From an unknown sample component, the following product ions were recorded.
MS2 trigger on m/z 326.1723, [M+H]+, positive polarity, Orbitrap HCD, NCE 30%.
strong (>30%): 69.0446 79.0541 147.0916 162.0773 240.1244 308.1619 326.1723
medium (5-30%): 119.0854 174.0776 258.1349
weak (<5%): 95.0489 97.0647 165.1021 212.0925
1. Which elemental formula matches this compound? C16H19N7O
2. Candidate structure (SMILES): C1C(Cn2cccn2)CC(O)C1Nc1nccc(-n2ccnc2)n1
